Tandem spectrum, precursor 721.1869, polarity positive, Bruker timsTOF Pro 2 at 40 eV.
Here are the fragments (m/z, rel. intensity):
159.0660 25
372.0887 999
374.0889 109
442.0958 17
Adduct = [2M+Na]+
Formula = C17H19NO5S
Fragments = 372.0887 C17H19NNaO5S+
Smiles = CCOc1ccccc1NS(=O)(=O)c1ccc(CCC(=O)O)cc1
